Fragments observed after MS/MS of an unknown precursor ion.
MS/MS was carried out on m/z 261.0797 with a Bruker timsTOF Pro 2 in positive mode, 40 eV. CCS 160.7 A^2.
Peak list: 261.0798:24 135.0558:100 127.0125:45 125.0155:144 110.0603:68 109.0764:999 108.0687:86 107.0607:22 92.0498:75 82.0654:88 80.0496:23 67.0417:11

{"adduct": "[M+H]+", "formula": "C14H13ClN2O", "smiles": "c1cc(CC(=O)Nc2cnccc2C)ccc1Cl", "name": "2-(4-chlorophenyl)-N-(4-methylpyridin-3-yl)acetamide"}
